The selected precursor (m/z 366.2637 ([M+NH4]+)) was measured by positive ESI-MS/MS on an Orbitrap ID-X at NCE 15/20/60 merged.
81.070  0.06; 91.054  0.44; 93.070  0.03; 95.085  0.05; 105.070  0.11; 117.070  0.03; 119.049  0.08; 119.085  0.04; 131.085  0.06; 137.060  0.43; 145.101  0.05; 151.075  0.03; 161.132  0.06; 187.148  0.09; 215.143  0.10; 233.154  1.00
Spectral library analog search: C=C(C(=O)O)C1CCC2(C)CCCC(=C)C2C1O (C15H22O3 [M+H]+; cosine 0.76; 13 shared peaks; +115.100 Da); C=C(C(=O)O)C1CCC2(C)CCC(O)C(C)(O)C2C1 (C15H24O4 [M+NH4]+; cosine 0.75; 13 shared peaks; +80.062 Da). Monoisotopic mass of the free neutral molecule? 348.2301. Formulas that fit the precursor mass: C21H32O4 (-0.5 ppm), C14H32N6O2S (-2.5 ppm), C14H29FN6O3 (+3.9 ppm), C22H28N4 (-4.4 ppm); 11 CHNOPSFCl formulas within 5 ppm. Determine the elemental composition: C21H32O4. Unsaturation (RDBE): 6. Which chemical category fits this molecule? Prenol lipids / Sesquiterpenoids. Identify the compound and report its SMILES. C=C(C(=O)O)C1CC(OC(=O)CC(C)CC)C2(C)CCCC(=C)C2C1.
